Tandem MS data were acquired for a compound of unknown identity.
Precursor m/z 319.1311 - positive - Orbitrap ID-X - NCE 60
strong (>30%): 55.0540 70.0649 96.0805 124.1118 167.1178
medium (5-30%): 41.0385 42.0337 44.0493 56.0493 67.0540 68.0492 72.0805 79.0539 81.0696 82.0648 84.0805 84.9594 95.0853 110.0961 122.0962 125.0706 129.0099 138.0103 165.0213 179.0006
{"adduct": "[M+H]+", "neutral_mass": "318.1247", "precursor_ion": "C16H20ClN4O+", "fragments": "124.1118 C8H14N+; 70.0649 C4H8N+; 55.0540 C4H7+", "formula": "C16H19ClN4O", "smiles": "C1CC(Nc2nnc(-c3cccc(Cl)c3)o2)CCN1C1CC1"}
